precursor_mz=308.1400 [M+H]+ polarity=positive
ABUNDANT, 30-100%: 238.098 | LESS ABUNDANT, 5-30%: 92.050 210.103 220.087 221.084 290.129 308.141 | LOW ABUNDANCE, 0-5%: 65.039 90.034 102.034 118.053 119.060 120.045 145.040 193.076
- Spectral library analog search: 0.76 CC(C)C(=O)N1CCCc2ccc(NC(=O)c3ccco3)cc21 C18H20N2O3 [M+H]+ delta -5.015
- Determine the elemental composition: C18H17N3O2
- Fragment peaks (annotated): 238.098 C14H12N3O+, 220.087 C14H10N3+, 210.103 C13H12N3+
- Suggested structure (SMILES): CC(C)C(=O)Nc1ccccc1-c1nc2ccccc2[nH]c1=O
- MS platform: Bruker timsTOF Pro 2
- Which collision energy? stepped 20/40/60 eV
- CCS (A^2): 169.1
